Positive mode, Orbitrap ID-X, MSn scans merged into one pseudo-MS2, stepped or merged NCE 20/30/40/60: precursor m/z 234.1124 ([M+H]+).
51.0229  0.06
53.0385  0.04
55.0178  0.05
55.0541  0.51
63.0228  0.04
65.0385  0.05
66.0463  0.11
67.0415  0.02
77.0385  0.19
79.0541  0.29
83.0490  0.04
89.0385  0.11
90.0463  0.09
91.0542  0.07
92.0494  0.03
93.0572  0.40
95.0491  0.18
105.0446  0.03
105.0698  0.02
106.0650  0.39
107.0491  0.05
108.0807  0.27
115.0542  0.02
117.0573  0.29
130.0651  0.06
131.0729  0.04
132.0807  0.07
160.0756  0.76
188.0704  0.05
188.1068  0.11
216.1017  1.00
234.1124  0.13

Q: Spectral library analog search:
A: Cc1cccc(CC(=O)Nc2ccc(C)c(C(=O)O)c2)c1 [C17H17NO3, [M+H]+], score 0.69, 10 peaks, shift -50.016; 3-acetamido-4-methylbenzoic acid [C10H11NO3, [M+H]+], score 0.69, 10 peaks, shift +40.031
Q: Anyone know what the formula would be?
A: C13H15NO3
Q: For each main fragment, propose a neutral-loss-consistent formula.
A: 216.1017 C13H14NO2+, 160.0756 C10H10NO+, 106.0650 C7H8N+, 93.0572 C6H7N+, 55.0541 C4H7+
Q: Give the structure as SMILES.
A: Cc1ccc(NC(=O)C2CCC2)cc1C(=O)O
